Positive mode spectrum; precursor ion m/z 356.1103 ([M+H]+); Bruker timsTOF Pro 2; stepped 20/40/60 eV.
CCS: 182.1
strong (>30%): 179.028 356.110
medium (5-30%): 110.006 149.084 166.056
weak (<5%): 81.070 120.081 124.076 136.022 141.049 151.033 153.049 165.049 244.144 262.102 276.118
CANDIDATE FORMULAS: C14H21Cl2F2N3O (+0.1 ppm), C15H21N3O3S2 (+1.7 ppm), C10H21F3NO7P (+6.3 ppm), C15H24ClF2NS2 (+6.6 ppm), C11H18F5NO6 (-6.8 ppm); 90 CHNOPSFCl formulas within 10 ppm
FORMULA: C15H21N3O3S2
FRAGMENTS: 179.028 C8H7N2OS+; 151.033 C7H7N2S+
SMILES: Cc1nn(C)c2sc(C(=O)N3CCCCC3CS(C)(=O)=O)cc12
